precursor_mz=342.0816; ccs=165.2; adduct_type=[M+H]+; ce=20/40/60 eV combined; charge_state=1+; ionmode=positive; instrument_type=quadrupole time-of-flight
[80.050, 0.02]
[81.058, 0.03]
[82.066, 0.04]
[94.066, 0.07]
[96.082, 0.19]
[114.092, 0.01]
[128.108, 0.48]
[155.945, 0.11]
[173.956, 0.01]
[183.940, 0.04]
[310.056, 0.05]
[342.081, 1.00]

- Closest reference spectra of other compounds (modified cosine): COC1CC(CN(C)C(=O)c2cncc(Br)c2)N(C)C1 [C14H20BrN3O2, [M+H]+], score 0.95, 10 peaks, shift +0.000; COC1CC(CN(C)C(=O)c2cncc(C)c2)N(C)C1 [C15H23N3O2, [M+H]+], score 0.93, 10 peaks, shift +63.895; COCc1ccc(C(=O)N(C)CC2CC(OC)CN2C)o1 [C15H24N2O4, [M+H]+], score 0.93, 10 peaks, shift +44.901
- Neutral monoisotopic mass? 341.0739
- Write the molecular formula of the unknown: C14H20BrN3O2
- What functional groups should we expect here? amide; methoxy; tertiary amine; pyridine; pyrrolidine; aryl bromide
- Give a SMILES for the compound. COC1CC(CN(C)C(=O)c2ncccc2Br)N(C)C1
